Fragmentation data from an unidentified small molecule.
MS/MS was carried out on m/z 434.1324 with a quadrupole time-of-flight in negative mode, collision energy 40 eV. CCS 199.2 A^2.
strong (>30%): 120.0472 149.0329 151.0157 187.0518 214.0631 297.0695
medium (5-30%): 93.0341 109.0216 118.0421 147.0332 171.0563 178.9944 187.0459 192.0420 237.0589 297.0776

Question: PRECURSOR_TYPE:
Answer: [M+HCOO]-
Question: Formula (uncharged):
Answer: C20H18F3N3O2
Question: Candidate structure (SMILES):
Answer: C(Oc1ccccc1CNC(=O)c1cnn(CC(F)(F)F)c1)c1ccccc1
